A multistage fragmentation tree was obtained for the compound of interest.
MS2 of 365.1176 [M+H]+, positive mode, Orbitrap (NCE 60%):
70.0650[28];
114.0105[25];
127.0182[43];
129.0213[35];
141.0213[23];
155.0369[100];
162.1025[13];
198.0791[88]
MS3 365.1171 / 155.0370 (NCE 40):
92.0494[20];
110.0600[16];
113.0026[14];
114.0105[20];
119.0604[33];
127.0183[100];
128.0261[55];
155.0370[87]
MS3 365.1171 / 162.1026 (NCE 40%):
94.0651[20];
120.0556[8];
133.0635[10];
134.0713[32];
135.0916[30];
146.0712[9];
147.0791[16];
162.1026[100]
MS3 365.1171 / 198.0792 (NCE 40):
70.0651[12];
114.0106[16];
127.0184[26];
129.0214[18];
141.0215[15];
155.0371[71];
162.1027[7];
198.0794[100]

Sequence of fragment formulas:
C17H19ClFN4O2+, minus C10H11FN2O2 gives C7H8ClN2+
C17H19ClFN4O2+, minus C8H7ClFNO2 gives C9H12N3+
C17H19ClFN4O2+, minus C8H6FNO2 gives C9H13ClN3+
formula	C17H18ClFN4O2
smiles	COc1ccc(NC(=O)N2CCN(c3ccncc3Cl)CC2)cc1F
